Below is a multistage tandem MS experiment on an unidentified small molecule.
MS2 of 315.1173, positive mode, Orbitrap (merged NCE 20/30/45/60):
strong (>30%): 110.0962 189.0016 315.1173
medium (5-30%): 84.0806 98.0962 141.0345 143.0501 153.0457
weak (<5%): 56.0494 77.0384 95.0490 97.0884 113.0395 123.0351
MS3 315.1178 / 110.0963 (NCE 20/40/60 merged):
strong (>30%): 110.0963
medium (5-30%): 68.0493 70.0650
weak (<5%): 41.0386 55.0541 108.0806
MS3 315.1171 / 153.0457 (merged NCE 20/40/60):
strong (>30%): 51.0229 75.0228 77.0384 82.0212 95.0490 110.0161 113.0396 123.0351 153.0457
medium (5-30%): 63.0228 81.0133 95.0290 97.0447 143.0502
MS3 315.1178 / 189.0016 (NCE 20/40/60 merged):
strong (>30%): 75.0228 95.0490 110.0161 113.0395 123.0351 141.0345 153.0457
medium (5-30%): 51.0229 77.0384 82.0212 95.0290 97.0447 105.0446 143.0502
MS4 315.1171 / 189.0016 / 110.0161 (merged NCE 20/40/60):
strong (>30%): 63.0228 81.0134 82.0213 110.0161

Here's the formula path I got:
C14H20FN2O3S+, minus C7H8FNO3S gives C7H12N+
C14H20FN2O3S+, minus C7H14N2 gives C7H6FO3S+, minus CH3O2S gives C6H3FO+
{"adduct": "[M+H]+", "formula": "C14H19FN2O3S", "smiles": "COc1ccc(S(=O)(=O)N2CC(N3CCCC3)C2)cc1F"}
